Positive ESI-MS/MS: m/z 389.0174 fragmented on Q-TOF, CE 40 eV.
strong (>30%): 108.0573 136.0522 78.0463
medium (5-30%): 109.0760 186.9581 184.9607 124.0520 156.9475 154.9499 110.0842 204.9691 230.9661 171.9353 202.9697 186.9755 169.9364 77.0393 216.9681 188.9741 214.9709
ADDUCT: [M+H]+
FORMULA: C14H17BrN2O4S
SMILES: CCc1nc(C)cn1S(=O)(=O)c1cc(OC)c(Br)cc1OC
